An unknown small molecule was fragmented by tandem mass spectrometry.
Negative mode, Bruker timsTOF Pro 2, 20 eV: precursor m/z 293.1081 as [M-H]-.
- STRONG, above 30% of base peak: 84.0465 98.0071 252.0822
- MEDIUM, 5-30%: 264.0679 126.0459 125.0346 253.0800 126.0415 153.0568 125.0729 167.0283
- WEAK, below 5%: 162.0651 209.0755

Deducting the [M-H]- adduct from the precursor gives 293.1081 + 1.0073 = 294.1154 Da.
formula_candidates=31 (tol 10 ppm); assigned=C13H18N4O2S; error=+1.1 ppm; rdbe=7
Taking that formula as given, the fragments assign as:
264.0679 C11H12N4O2S-, loss of C2H5
167.0283 C7H7N2OS-, loss of C6H10N2O
126.0415 C5H6N2O2-, loss of C8H11N2S
125.0729 C6H9N2O-, loss of C7H8N2OS
125.0346 C5H5N2O2-, loss of C8H12N2S
98.0071 C4H4NS-, loss of C9H13N3O2
84.0465 C4H6NO-, loss of C9H11N3OS
Fragments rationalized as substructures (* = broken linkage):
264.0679 *c1onc(C)c1NC(=O)NC(C)c1ncc(C)s1
167.0283 *C(=O)NC(C)c1ncc(C)s1
126.0415 *C(=O)Nc1c(C)noc1*
125.0729 *Nc1c(C)noc1CC
What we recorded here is 3-(5-ethyl-3-methyl-1,2-oxazol-4-yl)-1-[1-(5-methyl-1,3-thiazol-2-yl)ethyl]urea, with formula C13H18N4O2S and SMILES CCc1onc(C)c1NC(=O)NC(C)c1ncc(C)s1.
Isomers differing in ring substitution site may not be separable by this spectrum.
